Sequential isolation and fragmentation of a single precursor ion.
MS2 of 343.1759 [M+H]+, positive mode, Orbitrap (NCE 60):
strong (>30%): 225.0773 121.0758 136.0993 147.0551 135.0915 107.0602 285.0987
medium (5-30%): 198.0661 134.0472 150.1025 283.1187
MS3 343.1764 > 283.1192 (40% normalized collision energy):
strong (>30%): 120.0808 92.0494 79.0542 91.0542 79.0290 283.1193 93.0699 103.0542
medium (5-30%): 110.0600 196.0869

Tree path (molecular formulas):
C18H23N4O3+ -(C3H8O)-> C15H15N4O2+
{"formula": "C18H22N4O3", "smiles": "N(CC)(c1ccc(NC(=O)c2cnc(C(=O)OC)cn2)cc1)C(C)C"}
